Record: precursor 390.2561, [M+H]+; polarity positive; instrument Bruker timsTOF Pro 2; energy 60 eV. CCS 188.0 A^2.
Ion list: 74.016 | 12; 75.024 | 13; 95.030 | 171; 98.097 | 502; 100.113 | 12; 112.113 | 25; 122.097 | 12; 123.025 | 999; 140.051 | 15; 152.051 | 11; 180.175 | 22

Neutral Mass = 389.2479
Formula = C22H32FN3O2
Fragments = 123.025 C7H4FO+, 98.097 C6H12N+, 95.030 C6H4F+
Rdbe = 8
Smiles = O=C(NCCC(=O)N1CCC(CN2CCCCCC2)CC1)c1ccc(F)cc1
